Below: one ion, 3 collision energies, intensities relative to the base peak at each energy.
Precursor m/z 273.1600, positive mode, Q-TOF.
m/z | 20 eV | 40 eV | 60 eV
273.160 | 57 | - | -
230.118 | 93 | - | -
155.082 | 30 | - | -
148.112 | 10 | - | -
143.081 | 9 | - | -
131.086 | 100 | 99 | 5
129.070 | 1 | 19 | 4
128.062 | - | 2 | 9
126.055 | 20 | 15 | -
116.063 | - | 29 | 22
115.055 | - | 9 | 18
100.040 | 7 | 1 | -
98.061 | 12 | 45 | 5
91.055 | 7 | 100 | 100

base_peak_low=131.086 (C10H11+); base_peak_high=91.055 (C7H7+)
Ion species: [M+H-CH3OH]+. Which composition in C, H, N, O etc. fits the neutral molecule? C17H24N2O3. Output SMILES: COc1ccc(C2(C(=O)NCCNC(C)=O)CCCC2)cc1.
